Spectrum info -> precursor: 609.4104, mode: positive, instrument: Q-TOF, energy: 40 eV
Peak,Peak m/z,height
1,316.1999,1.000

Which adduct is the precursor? [2M+Na]+
What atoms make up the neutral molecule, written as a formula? C16H27N3O2
